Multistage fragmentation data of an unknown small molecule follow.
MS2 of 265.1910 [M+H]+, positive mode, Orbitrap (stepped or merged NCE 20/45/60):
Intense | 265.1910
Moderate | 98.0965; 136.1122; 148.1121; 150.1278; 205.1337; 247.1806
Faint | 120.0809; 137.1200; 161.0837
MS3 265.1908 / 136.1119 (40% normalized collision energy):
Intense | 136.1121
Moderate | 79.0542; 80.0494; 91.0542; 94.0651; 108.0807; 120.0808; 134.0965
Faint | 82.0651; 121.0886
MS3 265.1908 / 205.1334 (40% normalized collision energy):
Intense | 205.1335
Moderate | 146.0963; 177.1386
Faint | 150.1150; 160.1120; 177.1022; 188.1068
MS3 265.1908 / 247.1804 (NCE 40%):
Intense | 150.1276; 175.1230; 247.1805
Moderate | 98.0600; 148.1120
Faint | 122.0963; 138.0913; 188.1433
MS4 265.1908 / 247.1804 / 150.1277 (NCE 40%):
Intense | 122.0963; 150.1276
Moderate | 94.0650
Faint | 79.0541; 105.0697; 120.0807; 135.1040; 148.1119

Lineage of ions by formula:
C15H25N2O2+, minus C6H11NO2 gives C9H14N+
C15H25N2O2+, minus C3H8O gives C12H17N2O+
C15H25N2O2+, minus H2O gives C15H23N2O+, minus C5H7NO gives C10H16N+
What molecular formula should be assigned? C15H24N2O2. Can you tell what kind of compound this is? Lupin alkaloids / Matrine alkaloids. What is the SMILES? O=C1CCCC2C3CCC[N+]4([O-])CCCC(CN12)C34. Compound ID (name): Oxymatrine. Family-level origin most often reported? Fabaceae.
